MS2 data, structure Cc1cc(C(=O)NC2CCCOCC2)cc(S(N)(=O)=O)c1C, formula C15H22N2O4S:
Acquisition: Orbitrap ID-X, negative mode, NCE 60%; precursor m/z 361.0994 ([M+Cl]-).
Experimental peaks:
325.122 9
293.134 2
261.160 4
203.056 19
185.045 8
184.042 5
162.055 5
120.081 2
118.066 3
117.058 2
79.981 100
63.962 4
61.988 10
61.970 10
41.998 2
